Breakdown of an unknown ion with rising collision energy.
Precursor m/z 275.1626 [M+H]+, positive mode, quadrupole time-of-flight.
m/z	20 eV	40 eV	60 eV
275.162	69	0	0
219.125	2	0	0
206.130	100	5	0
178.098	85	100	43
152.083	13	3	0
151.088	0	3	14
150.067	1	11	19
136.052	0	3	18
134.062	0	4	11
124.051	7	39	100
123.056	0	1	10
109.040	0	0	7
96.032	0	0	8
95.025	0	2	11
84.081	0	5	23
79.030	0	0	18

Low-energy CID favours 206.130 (C11H16N3O+), whereas high-energy CID favours 124.051 (C5H6N3O+).
fragments	206.130 C11H16N3O+, 178.098 C9H12N3O+, 152.083 C7H10N3O+, 151.088 C8H11N2O+, 150.067 C7H8N3O+, 136.052 C6H6N3O+, 124.051 C5H6N3O+, 123.056 C6H7N2O+
formula	C13H18N6O
smiles	CCOc1cc(N2CCC(n3ccnn3)CC2)ncn1
